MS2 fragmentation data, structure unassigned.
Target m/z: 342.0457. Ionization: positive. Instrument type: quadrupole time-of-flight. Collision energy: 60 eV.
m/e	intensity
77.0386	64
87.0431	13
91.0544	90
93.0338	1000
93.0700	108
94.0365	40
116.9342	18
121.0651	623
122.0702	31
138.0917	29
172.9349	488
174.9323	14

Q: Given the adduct [M+H]+, what is the neutral mass? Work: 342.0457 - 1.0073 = 341.0384 Da.
Elemental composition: C13H16BrN3O3, +2.7 ppm, RDBE 7.
How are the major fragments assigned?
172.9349 C4H2BrN2O+, loss of C9H15NO2
121.0651 C8H9O+, loss of C5H8BrN3O2
93.0700 C7H9+, loss of C6H8BrN3O3
93.0338 C6H5O+, loss of C7H12BrN3O2
91.0544 C7H7+, loss of C6H10BrN3O3
Substructure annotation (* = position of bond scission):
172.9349 *C(=O)c1[nH]ncc1Br
121.0651 *C(=O)C1C2CCC(C2)C1*
93.0700 *C1C2CCC(C2)C1*
91.0544 *C1C2CCC(C2)C1*
The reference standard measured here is methyl 3-(4-bromo-1H-pyrazole-5-amido)bicyclo[2.2.1]heptane-2-carboxylate, C13H16BrN3O3, COC(=O)C1C2CCC(C2)C1NC(=O)c1[nH]ncc1Br.
Stereo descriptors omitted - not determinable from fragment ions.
